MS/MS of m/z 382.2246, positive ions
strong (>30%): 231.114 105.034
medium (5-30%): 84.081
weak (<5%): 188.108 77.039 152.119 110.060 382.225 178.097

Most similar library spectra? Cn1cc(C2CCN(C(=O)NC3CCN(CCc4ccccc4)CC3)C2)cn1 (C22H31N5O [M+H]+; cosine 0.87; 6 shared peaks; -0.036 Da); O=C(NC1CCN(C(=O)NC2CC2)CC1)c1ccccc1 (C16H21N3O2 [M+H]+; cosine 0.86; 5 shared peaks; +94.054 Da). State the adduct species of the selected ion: [M+H]+. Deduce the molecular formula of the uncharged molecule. C21H27N5O2. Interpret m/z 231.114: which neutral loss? C8H13N3. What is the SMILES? O=C(NC1CCN(C(=O)c2ccccc2)CC1)N1CCC(n2ccnc2)CC1. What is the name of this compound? N-(1-benzoylpiperidin-4-yl)-4-(1H-imidazol-1-yl)piperidine-1-carboxamide. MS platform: Bruker timsTOF Pro 2. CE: 40 eV. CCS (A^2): 184.9.
